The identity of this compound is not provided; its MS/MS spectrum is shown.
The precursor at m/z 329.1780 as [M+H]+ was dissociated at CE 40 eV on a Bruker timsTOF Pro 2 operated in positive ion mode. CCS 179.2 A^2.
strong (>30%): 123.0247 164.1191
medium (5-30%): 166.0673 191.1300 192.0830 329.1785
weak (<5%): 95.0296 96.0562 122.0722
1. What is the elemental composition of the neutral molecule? C18H21FN4O
2. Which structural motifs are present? amide; benzene ring; aryl fluoride
3. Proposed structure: CC1c2nnc(C3CCCC3)n2CCN1C(=O)c1ccccc1F
